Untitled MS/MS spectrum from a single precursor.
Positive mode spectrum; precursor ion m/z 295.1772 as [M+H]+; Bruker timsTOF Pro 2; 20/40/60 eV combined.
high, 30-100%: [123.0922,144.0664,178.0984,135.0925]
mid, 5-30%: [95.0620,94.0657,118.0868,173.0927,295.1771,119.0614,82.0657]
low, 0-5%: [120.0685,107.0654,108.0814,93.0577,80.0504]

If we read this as [M+H]+, the neutral should be 295.1772 - 1.0073 = 294.1699 Da.
A 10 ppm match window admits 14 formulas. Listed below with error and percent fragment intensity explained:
C14H22N4O3 +2.5 ppm, 95%
C12H24F2N4S +3.2 ppm, 66%
C8H23N8O2P +6.0 ppm, 65%
Fragment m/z 178.0984 (C9H12N3O+) is derivable from C14H22N4O3 only; C12H24F2N4S lacks the atoms for it.
C14H22N4O3 accounts for the largest share of fragment intensity and is selected (+2.5 ppm, RDBE 6).
Interpretation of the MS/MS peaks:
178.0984 C9H12N3O+, loss of C5H11NO2
144.0664 C6H10NO3+, loss of C8H13N3
135.0925 C8H11N2+, loss of C6H12N2O3
123.0922 C7H11N2+, loss of C7H12N2O3
118.0868 C5H12NO2+, loss of C9H11N3O
95.0620 C5H7N2+, loss of C9H16N2O3
94.0657 C6H8N+, loss of C8H15N3O3
Here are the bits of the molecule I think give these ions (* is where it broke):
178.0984 *C(=O)NCc1c(C2CC2)cnn1C
144.0664 *C(=O)N1CC(O)CC1CO
135.0925 *Cc1c(C2CC2)cnn1C
123.0922 *c1c(C2CC2)cnn1C
The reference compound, Cn1ncc(C2CC2)c1CNC(=O)N1CC(O)CC1CO, has the formula C14H22N4O3.
